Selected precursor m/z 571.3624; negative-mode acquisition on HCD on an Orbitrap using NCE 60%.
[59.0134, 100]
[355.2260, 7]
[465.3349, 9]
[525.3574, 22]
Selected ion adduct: [M+HCOO]-
Neutral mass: 526.3658
Candidate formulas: C20H51N10O2PS (-2.4 ppm), C31H52F2O2S (-2.7 ppm), C21H51ClN10OS (-2.8 ppm), C33H50O5 (-3.1 ppm), C28H53F3O3S (-4.9 ppm); 52 CHNOPSFCl formulas within 5 ppm
Based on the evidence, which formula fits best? C33H50O5
Chemotaxonomic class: Lipids and lipid-like molecules > Prenol lipids > Triterpenoids
Which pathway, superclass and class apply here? Terpenoids / Triterpenoids
Propose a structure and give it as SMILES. C=C(CCC(C(=O)O)C1C(O)CC2(C)C3=CCC4C(C)(CCC(OC(C)=O)C4(C)C)C3=CCC12C)C(C)C
What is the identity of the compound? dehydropachymic acid
Source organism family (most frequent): Polyporaceae
